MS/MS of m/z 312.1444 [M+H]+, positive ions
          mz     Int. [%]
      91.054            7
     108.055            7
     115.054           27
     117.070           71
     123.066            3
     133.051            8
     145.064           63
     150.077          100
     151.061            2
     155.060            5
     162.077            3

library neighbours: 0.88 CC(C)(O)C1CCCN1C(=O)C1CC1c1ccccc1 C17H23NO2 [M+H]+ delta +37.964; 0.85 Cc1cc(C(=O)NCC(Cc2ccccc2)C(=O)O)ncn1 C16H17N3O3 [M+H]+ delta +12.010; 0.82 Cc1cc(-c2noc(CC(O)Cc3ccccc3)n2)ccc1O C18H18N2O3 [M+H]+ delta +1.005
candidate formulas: C11H17F4N5O (+0.6 ppm), C10H22ClN5O4 (+3.5 ppm), C16H17N5O2 (-3.5 ppm); 14 CHNOPSFCl formulas within 5 ppm
formula: C16H17N5O2
precursor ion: C16H18N5O2+
fragments: 150.077 C6H8N5+; 145.064 C10H9O+; 133.051 C6H5N4+; 117.070 C9H9+; 115.054 C9H7+; 91.054 C7H7+
smiles: C1(O)(CNc2ncnc3c2ncn3C)CCOc2ccccc21
instrument: Orbitrap ID-X
collision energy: NCE 60
